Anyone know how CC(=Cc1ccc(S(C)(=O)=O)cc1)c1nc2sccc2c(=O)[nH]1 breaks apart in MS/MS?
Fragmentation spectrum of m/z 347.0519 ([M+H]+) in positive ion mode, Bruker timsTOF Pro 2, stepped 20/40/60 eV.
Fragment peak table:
115.0551:4[C9H7+] 116.0631:3[C9H8+] 124.9937:6 126.0015:9 142.0660:3 143.0737:4 191.0281:3[C9H7N2OS+] 224.0494:2 253.0436:9[C14H9N2OS+] 267.0598:32[C15H11N2OS+] 347.0531:100[C16H15N2O3S2+]
